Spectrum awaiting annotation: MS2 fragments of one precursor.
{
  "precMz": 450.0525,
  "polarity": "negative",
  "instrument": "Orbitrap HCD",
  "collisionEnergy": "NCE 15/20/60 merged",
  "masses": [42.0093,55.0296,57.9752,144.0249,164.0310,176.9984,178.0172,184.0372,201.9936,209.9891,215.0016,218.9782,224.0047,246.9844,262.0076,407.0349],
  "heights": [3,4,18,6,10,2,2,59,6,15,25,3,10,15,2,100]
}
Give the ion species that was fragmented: [M-H]-. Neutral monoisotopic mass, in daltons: 451.0594. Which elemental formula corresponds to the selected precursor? C18H12ClF3N7S-. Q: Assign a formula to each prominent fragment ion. 224.0047 C9H7ClN3S-, 218.9782 C10H4ClN2S-, 209.9891 C8H5ClN3S-. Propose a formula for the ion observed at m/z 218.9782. C10H4ClN2S-. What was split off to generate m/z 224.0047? C9H5F3N4. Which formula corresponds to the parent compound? C18H13ClF3N7S. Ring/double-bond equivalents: 14. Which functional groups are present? thioether, benzene ring, trifluoromethyl, aryl chloride. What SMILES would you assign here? Cn1c(SCc2nnnn2-c2ccc(C(F)(F)F)cc2)nnc1-c1ccccc1Cl.
